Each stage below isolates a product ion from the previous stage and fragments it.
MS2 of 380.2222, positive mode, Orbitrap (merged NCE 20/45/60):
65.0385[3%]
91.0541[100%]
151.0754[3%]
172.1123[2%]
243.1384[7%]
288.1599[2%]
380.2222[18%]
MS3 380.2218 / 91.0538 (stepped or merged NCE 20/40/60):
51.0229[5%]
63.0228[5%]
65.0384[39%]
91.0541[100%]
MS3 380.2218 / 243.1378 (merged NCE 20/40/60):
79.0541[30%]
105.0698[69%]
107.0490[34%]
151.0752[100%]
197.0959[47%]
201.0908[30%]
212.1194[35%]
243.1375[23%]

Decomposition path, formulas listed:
C24H30NO3+, minus C17H23NO3 gives C7H7+
C24H30NO3+, minus C8H11NO gives C16H19O2+
Adduct	[M+H]+
Formula	C24H29NO3
Class	Benzylpiperidines
Name	donepezil
Smiles	COc1cc2c(cc1OC)C(=O)C(CC1CCN(Cc3ccccc3)CC1)C2
